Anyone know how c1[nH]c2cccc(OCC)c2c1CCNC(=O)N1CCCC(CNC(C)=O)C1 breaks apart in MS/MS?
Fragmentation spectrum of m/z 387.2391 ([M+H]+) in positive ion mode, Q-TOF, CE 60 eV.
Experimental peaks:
ProductMz	abundance
79.0545	6
81.0702	13
84.0811	8
96.0815	19
98.0971	100
115.0553	11
115.1240	13
117.0653	11
130.0658	9
131.0732	11
132.0811	14
141.1031	50
144.0817	11
145.0893	7
157.1345	17
159.0684	39
160.0759	39
160.1133	9
188.1068	13
Collision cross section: 189.0
